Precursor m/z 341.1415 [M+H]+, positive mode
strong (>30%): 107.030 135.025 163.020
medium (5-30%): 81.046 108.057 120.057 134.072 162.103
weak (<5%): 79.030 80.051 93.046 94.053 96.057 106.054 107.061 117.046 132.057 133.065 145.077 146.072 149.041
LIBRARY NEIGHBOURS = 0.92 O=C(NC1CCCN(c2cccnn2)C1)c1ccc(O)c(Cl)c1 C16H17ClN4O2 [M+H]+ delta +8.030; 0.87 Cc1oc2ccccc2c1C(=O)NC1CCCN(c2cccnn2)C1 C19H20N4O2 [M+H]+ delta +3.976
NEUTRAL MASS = 340.1336
FORMULA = C18H17FN4O2
FRAGMENTS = 163.020 C9H4FO2+, 135.025 C8H4FO+, 107.030 C7H4F+
SMILES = O=C(NC1CCCN(c2cccnn2)C1)c1cc(F)cc2ccoc12
INSTRUMENT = Bruker timsTOF Pro 2
COLLISION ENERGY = 60 eV
CCS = 176.5
